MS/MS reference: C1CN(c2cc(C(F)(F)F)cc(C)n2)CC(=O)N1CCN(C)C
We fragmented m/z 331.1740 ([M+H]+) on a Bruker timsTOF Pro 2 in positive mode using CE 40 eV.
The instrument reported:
DOMINANT [above 30% of base peak]: 286.1162,215.0794 | INTERMEDIATE [5-30%]: 203.0788,187.0480,160.0372,150.1033,136.0881,122.0370,110.0720,98.0604,84.0814 | MINOR [below 5%]: 256.1062,189.0634,165.1138,137.0601,84.0566
CCS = 179.5
